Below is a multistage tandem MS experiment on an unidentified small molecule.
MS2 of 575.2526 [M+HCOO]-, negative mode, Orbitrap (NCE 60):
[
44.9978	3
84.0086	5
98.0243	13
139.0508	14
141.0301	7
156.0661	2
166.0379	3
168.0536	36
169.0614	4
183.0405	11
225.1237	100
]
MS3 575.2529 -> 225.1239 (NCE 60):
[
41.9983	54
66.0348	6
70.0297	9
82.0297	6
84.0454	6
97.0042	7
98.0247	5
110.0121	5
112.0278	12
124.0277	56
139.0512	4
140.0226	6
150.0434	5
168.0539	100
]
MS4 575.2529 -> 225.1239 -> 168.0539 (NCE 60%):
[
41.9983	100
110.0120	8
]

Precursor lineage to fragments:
C28H39N4O7S- -(C17H22N2O4S)-> C11H17N2O3- -(C4H9)-> C7H8N2O3-
- Predicted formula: C27H38N4O5S
- Annotation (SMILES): CC(C)(C)OC(=O)NC(C(=O)N1CC(O)CC1C(=O)NCc1ccc(-c2scnc2C)cc1)C(C)(C)C
- Which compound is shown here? (S,R,S)-AHPC-Boc
